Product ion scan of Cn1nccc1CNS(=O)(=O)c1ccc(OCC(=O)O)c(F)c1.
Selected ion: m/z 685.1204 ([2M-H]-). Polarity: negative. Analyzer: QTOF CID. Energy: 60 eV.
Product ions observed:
    284.0510: 100 = C11H11FN3O3S-
    111.0252: 9 = C6H4FO-
    294.0555: 8 = C12H12N3O4S-
CCS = 232.5
